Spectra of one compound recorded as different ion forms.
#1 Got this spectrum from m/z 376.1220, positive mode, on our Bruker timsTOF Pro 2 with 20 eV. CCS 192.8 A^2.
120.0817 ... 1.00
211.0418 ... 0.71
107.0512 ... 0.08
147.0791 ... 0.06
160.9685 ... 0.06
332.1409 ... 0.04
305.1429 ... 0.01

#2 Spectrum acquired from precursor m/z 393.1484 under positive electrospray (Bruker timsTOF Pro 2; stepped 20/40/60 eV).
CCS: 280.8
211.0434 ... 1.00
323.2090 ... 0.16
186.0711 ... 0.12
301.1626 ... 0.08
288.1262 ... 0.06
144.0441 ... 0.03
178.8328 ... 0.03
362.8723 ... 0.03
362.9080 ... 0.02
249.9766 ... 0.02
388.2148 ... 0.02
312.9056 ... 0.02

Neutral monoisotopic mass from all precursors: 375.1147 from 376.1220 as [M+H]+, 375.1146 from 393.1484 as [M+NH4]+.
{"formula": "C19H21NO5S", "fragments": "from the [M+H]+ precursor, 211.0418 C10H11O3S+; 147.0791 C10H11O+; 120.0817 C8H10N+", "smiles": "c12ccc(S(=O)(=O)NC(Cc3ccccc3)C(=O)O)cc1CC(C)(C)O2"}
